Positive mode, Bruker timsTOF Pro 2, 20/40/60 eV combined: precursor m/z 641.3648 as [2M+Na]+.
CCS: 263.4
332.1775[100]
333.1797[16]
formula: C16H27N3OS
fragments: 332.1775 C16H27N3NaOS+
rdbe: 5
